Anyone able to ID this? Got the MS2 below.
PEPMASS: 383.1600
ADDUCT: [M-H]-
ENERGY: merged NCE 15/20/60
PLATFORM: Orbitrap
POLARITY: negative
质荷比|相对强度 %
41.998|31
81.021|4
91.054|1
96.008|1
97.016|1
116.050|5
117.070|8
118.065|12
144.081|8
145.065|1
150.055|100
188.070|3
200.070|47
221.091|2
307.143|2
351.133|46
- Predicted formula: C21H24N2O5
- Give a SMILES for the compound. COC(=O)C(Cc1ccccc1)NC(=O)CCNC(=O)c1cccc(OC)c1
